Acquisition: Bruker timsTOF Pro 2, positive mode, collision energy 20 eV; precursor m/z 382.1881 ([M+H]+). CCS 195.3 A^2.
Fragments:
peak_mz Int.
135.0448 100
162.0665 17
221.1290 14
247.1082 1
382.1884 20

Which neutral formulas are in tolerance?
C20H23N5O3 (+1.9 ppm), C18H25F2N5S (+2.5 ppm), C14H28FN5O4S (-9.9 ppm); 59 CHNOPSFCl formulas within 10 ppm
Best-fit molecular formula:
C20H23N5O3
Give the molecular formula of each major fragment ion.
221.1290 C12H17N2O2+, 162.0665 C8H8N3O+, 135.0448 C8H7O2+
Which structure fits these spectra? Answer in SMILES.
COc1ccc(C(=O)N2CCN(C(=O)Nc3cnc(C4CC4)nc3)CC2)cc1
